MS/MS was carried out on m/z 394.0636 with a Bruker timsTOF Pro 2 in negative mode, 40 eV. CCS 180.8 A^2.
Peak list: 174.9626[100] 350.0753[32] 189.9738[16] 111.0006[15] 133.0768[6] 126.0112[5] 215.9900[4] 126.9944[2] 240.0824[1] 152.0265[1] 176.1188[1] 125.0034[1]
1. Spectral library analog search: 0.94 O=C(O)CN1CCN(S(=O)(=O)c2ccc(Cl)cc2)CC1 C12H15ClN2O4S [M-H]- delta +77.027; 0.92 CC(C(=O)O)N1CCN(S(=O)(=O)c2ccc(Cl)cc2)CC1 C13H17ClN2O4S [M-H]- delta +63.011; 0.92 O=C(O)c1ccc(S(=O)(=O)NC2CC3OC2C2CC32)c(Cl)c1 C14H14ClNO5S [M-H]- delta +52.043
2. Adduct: [M-H]-
3. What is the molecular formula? C17H18ClN3O4S
4. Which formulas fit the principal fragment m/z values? 350.0753 C16H17ClN3O2S-, 189.9738 C6H5ClNO2S-, 174.9626 C6H4ClO2S-
5. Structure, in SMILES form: O=C(O)c1cccnc1CN1CCN(S(=O)(=O)c2cccc(Cl)c2)CC1
